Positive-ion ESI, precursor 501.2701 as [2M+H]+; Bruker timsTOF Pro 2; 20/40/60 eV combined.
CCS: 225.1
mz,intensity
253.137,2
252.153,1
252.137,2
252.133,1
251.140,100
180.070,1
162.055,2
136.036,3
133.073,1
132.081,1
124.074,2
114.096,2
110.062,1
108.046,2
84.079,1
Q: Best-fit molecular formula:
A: C13H18N2O3
Q: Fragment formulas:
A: 251.140 C13H19N2O3+
Q: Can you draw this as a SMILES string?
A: Cn1ccc(C(=O)N2CCOC(C)(C)C2)cc1=O
